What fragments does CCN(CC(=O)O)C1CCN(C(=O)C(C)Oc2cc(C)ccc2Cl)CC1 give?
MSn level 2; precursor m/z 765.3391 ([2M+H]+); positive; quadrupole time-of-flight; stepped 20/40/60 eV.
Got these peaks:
Ion m/z,Relative intensity,Ion
84.0817,0.07,C5H10N+
169.0414,0.10,C9H10ClO+
252.1168,0.03,C14H19ClNO+
280.1104,0.20,C15H19ClNO2+
383.1739,1.00,C19H28ClN2O4+
Collision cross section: 265.2
